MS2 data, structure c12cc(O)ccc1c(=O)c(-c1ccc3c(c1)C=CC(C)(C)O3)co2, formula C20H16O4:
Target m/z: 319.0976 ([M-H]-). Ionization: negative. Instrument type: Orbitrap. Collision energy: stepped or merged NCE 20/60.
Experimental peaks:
mz:91.0189, relInt:4
mz:135.0089, relInt:4
mz:167.0504, relInt:4
mz:275.0708, relInt:6
mz:289.0499, relInt:22
mz:301.0863, relInt:5
mz:303.0655, relInt:20
mz:319.0963, relInt:100
